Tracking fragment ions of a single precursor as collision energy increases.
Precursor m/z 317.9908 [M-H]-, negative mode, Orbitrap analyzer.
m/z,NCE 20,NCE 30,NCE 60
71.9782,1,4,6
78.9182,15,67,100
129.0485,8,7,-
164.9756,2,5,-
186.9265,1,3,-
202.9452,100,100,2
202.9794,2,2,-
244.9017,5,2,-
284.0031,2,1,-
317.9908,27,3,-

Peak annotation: 202.9452 C5H4BrN2O2-. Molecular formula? C10H14BrN3O2S. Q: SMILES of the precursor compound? CC(C)CNC(=S)NNC(=O)c1ccc(Br)o1. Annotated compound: 2-(5-bromo-2-furoyl)-N-isobutylhydrazinecarbothioamide.
